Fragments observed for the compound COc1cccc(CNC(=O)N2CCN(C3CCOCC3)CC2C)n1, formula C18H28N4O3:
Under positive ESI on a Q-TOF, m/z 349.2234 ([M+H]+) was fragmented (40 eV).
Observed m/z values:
over 30%:
122.0605, 165.0661, 185.1653
5 to 30%:
101.1077, 113.1077
up to 5%:
77.0388, 79.0535, 94.0650, 167.1180
CCS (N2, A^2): 189.4
